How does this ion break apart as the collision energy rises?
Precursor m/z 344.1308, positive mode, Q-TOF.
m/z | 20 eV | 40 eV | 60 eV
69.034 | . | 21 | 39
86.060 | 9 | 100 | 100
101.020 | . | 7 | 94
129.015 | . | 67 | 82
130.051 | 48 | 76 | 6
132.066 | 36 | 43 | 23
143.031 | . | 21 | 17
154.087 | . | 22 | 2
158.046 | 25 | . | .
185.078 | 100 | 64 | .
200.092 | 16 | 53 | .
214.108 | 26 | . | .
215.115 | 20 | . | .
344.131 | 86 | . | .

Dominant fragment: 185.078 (C10H11F2O+) at low energy, 86.060 (C4H8NO+) at high energy.
Question: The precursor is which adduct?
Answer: [M+H]+
Question: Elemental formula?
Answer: C16H19F2NO5
Question: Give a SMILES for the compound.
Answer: CC(C)C(Oc1ccc(F)cc1F)C(=O)N1CCOC(C(=O)O)C1
